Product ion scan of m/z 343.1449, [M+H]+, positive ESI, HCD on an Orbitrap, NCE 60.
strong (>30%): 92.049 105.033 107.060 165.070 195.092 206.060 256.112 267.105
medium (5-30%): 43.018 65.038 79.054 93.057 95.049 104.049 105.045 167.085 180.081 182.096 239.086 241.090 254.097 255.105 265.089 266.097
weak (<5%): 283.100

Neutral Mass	342.1368
Precursor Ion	C22H19N2O2+
Fragments	267.105 C20H13N+; 256.112 C19H14N+; 254.097 C19H12N+; 206.060 C14H8NO+; 165.070 C13H9+; 107.060 C6H7N2+; 105.033 C7H5O+; 92.049 C6H6N+
Formula	C22H18N2O2
Rdbe	15
Groups	lactam; benzene ring
Smiles	CC1=NN(c2ccccc2)C(=O)C(c2ccccc2)(c2ccccc2)O1
